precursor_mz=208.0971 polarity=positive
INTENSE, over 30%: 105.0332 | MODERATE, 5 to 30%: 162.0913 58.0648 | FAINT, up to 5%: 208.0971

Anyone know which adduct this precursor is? [M+H]+
Which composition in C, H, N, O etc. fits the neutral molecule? C11H13NO3
Output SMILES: CC(C)(NC(=O)c1ccccc1)C(=O)O
Compound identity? N-benzoyl-2-methylalanine
Which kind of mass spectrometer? Orbitrap ID-X
CE: NCE 20%
